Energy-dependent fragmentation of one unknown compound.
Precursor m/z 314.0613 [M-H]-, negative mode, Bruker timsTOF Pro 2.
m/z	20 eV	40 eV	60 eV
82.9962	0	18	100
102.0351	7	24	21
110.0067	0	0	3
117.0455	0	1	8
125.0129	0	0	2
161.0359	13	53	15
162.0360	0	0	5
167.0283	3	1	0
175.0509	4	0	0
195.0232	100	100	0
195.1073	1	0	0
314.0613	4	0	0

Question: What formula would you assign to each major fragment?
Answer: 161.0359 C8H5N2O2-, 82.9962 C4H3S-
Question: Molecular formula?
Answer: C15H13N3O3S
Question: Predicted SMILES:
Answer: O=C(Cn1c(-c2ccccc2)noc1=O)NCc1cccs1
